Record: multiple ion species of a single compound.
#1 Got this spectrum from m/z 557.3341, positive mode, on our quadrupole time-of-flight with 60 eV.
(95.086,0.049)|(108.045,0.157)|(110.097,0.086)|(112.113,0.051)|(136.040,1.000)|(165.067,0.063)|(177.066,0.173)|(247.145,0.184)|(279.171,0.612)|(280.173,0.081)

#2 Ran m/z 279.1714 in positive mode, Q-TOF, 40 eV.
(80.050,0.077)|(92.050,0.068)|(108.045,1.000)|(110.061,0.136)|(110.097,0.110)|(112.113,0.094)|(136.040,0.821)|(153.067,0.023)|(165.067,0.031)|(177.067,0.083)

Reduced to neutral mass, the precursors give 278.1634 from 557.3341 as [2M+H]+, 278.1641 from 279.1714 as [M+H]+.
Q: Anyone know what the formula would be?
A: C15H22N2O3
Q: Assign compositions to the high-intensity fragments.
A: from the [2M+H]+ precursor, 279.171 C15H23N2O3+, 247.145 C14H19N2O2+, 177.066 C9H9N2O2+, 136.040 C7H6NO2+, 108.045 C6H6NO+
Q: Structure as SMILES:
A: C1CN(C(=O)c2cc(C)nc(O)c2)CCCC1COC
